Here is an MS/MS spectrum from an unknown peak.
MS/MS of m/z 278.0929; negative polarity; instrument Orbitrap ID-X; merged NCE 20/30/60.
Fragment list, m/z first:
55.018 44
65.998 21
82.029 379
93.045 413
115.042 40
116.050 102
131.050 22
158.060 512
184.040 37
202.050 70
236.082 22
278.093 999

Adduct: [M-H]-
Formula: C16H13N3O2
Smiles: Cc1onc(-c2ccccc2)c1C(=O)Nc1ccncc1
